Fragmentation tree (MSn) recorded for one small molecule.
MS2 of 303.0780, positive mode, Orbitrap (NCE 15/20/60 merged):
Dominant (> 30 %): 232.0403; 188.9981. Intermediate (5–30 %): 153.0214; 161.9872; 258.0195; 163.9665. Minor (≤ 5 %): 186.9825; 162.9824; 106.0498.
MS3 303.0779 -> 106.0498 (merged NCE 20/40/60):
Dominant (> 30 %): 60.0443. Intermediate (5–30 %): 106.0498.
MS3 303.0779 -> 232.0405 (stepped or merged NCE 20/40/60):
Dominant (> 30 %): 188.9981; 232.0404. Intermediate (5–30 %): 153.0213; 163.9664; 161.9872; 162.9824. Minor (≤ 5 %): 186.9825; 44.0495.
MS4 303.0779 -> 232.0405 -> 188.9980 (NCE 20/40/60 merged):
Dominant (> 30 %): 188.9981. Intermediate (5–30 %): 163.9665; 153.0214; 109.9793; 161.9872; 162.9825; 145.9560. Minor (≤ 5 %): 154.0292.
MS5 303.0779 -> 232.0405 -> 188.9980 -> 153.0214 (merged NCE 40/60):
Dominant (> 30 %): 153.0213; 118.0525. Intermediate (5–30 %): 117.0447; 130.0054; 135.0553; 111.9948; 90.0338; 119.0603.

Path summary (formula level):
C12H17Cl2N4O+ -(C3H5NO)-> C9H12Cl2N3+ -(C2H5N)-> C7H7Cl2N2+ -(ClH)-> C7H6ClN2+
{"adduct": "[M+H]+", "formula": "C12H16Cl2N4O", "smiles": "C1CN(C(=O)NCC)CCN1c1ncc(Cl)cc1Cl"}
